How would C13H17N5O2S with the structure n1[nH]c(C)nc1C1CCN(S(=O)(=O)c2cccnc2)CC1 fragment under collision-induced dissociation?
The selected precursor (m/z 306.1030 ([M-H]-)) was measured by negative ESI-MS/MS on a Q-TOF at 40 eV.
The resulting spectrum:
mz: [78.0357, 93.0464, 121.0654, 121.0715, 134.0708, 136.0885, 141.9977, 157.0081, 165.1142]
relInt: [55, 31, 16, 2, 2, 85, 76, 100, 4]
CCS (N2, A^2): 167.6
